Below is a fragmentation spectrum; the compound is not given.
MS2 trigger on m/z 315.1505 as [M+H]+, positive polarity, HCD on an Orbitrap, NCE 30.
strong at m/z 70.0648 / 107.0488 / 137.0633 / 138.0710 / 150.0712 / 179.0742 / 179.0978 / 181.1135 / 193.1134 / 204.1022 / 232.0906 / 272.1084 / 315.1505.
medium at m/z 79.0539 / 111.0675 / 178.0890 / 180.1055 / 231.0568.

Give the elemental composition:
C18H19FN2O2
Molecular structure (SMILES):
O=C(COc1ccccc1)N1CCN(c2ccccc2F)CC1
